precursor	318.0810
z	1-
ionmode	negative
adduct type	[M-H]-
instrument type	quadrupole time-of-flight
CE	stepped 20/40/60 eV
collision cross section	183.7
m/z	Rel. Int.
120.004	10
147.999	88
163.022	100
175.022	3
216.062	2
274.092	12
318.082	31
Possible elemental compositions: C16H17NO4S (+1.4 ppm), C9H11F6N5O (+4.7 ppm), C9H20ClFN3O4P (+5.9 ppm); 57 CHNOPSFCl formulas within 10 ppm. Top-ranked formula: C16H17NO4S. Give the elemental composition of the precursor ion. C16H16NO4S-. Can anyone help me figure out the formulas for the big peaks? 274.092 C15H16NO2S-, 163.022 C9H7OS-, 147.999 C8H4OS-. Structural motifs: carboxylic acid, amide, methoxy, benzene ring, thiophene. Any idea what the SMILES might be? COc1ccc2cc(C(=O)NC(CC3CC3)C(=O)O)sc2c1.
